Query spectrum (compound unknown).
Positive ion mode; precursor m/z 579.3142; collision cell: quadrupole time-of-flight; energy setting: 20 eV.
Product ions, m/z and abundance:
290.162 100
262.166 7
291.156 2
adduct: [2M+H]+
formula: C14H19N5O2
smiles: Cc1c(-c2cc(CN3CCNC(=O)C3C)on2)cnn1C
name: 4-{[3-(1,5-dimethyl-1H-pyrazol-4-yl)-1,2-oxazol-5-yl]methyl}-3-methylpiperazin-2-one
